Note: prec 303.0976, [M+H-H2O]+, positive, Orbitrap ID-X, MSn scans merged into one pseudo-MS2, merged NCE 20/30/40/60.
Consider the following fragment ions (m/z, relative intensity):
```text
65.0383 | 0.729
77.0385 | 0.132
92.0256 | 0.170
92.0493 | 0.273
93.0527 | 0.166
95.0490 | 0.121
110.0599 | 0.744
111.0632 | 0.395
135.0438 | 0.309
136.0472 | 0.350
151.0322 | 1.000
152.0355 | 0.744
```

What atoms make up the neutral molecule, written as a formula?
C15H16N2O6
What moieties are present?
ester, lactone, amide
Structure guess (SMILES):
Cc1cc(NC(=O)COC(=O)C2C3CC4OC(=O)C2C4C3)no1
